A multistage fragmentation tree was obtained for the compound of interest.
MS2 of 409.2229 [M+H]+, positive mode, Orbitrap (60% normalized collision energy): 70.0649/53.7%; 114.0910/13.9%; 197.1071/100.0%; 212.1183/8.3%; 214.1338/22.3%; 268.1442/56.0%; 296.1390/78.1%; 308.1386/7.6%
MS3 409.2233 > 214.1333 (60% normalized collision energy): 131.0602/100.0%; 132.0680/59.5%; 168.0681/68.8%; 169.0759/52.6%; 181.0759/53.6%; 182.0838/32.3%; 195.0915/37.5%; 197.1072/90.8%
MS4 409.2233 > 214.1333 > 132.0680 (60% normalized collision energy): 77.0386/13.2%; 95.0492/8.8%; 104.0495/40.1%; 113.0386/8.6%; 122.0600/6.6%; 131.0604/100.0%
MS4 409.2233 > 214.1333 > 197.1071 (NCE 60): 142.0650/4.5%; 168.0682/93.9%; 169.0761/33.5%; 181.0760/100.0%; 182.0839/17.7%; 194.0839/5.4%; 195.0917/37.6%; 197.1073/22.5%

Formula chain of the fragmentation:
C23H29N4O3+ -(C10H13NO3)-> C13H16N3+ -(C5H8N)-> C8H8N2+
C23H29N4O3+ -(C10H13NO3)-> C13H16N3+ -(H3N)-> C13H13N2+
1. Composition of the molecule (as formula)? C23H28N4O3
2. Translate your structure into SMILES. O=C(C1CC(=O)N(C2CCOCC2)C1)N1CCC(c2ccc3cccnc3n2)CC1
